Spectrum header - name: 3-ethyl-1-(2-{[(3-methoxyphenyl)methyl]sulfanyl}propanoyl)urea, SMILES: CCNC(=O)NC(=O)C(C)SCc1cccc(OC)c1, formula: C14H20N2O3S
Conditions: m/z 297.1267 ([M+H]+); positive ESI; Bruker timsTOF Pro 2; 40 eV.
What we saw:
n|m/z|Rel. Int.|Ion
1|77.040|0.05|C6H5+
2|91.055|0.22|C7H7+
3|106.042|0.02|C7H6O+
4|121.066|1.00|C8H9O+
5|147.081|0.08|
